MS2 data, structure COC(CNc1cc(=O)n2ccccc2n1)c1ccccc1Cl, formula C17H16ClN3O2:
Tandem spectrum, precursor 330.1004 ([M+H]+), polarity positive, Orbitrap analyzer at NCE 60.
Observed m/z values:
Dominant (over 30%): 95.060 96.044 137.015 [C8H6Cl+] 145.040 [C8H5N2O+]. Intermediate (5 to 30%): 78.034 146.047 149.015 [C9H6Cl+] 154.042 [C8H9ClN+].
